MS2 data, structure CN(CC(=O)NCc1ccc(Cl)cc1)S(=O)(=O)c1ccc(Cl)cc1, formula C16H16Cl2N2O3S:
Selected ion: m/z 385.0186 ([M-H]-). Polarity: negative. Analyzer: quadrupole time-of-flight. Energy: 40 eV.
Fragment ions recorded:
m/z (Th),int,label
111.0011,98,C6H4Cl-
126.0125,16,
126.9950,6,
140.0271,29,C7H7ClN-
174.9625,100,C6H4ClO2S-
194.0375,5,C10H9ClNO-
203.9893,64,C7H7ClNO2S-
250.0176,3,
